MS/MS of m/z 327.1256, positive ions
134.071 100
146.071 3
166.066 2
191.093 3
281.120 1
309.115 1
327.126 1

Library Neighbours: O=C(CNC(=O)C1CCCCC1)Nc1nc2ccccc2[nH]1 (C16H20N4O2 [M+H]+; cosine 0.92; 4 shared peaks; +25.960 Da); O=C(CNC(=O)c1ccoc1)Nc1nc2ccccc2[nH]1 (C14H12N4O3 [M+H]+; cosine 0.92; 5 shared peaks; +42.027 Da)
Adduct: [M+H]+
Formula: C17H15FN4O2
Fragments: 191.093 C9H11N4O+, 146.071 C8H8N3+, 134.071 C7H8N3+
Smiles: O=C(Cc1ccccc1F)NCC(=O)Nc1nc2ccccc2[nH]1
Name: N-{[(1H-1,3-BENZODIAZOL-2-YL)CARBAMOYL]METHYL}-2-(2-FLUOROPHENYL)ACETAMIDE
Instrument: Orbitrap ID-X
Collision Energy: NCE 30
